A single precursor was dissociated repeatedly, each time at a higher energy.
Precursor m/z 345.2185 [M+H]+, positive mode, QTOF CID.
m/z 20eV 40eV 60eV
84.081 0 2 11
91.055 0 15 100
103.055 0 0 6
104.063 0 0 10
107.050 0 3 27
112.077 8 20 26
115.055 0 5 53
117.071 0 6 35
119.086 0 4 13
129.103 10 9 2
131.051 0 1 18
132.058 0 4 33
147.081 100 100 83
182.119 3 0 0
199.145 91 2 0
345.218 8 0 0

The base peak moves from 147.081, C10H11O+, at the lowest energy to 91.055, C7H7+, at the highest.
FORMULA: C20H28N2O3
SMILES: COc1cccc2c1CCC2NC(=O)C1CCN(C(=O)C(C)C)CC1
